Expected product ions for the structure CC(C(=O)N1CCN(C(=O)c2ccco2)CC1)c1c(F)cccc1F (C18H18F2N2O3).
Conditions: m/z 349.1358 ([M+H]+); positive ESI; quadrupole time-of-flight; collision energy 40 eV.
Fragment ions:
No.,mass/charge,Rel. Int.,assignment
1,95.014,44,
2,101.039,10,
3,121.046,19,
4,138.056,47,
5,141.052,100,C8H7F2+
6,164.071,9,
7,181.098,22,
CCS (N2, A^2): 177.4
